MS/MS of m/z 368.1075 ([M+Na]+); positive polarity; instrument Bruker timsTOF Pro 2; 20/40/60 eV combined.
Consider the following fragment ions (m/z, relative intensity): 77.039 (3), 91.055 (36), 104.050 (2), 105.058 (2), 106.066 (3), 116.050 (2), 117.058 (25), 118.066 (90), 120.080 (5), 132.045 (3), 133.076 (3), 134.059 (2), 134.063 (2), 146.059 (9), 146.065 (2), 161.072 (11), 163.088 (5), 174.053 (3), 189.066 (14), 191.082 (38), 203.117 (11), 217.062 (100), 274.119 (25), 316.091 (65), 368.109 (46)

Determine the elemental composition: C14H23N3O3S2
2D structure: CCC(NC(=O)NC1CCN(S(C)(=O)=O)CC1)c1cccs1
